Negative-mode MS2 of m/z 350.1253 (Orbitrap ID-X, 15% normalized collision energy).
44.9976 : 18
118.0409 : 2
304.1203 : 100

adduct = [M+HCOO]-
neutral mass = 305.1277
formula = C17H15N5O
precursor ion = C18H16N5O3-
fragments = 304.1203 C17H14N5O-
neutral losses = CH2O2 (formic acid from the adduct) to 304.1203
name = N-[2-(1H-indol-3-yl)ethyl]imidazo[1,2-b]pyridazine-6-carboxamide
smiles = c1cccc2[nH]cc(CCNC(=O)c3ccc4nccn4n3)c12
